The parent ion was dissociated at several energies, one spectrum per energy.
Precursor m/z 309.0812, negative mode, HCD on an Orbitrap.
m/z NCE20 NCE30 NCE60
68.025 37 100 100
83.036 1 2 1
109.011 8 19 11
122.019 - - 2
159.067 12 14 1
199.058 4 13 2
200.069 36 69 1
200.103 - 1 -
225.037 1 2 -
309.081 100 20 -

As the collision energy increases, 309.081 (C16H13N4OS-) gives way to 68.025 (C2H2N3-) as the dominant ion.
- Adduct: [M-H]-
- Which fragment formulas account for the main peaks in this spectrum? 200.069 C10H8N4O-; 199.058 C13H11S-; 109.011 C6H5S-; 68.025 C2H2N3-
- Anyone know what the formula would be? C16H14N4OS
- Predicted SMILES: O=C(Nn1cnnc1)C(Sc1ccccc1)c1ccccc1
